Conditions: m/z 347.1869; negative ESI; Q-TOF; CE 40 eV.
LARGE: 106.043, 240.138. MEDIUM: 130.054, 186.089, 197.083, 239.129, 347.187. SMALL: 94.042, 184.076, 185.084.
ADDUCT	[M-H]-
NEUTRAL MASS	348.1950
CANDIDATE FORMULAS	C21H32S2 (-1.1 ppm), C18H30F2O2S (+2.1 ppm), C21H24N4O (-2.4 ppm), C15H26F2N4O3 (-9.0 ppm); 34 CHNOPSFCl formulas within 10 ppm
FORMULA	C21H24N4O
NAME	3-({[4-({5H,6H,7H,8H,9H-[1,2,4]triazolo[4,3-a]azepin-3-yl}methyl)phenyl]amino}methyl)phenol
SMILES	Oc1cccc(CNc2ccc(Cc3nnc4n3CCCCC4)cc2)c1
